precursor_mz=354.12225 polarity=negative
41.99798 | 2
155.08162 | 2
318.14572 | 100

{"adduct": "[M+Cl]-", "formula": "C16H21N3O4", "fragments": "318.14572 C16H20N3O4-", "neutral_losses": "ClH (hydrogen chloride) to 318.14572", "smiles": "CCC(CC)C(=O)Nc1nonc1-c1ccc(OC)c(OC)c1", "instrument": "Orbitrap ID-X", "collision_energy": "NCE 15"}
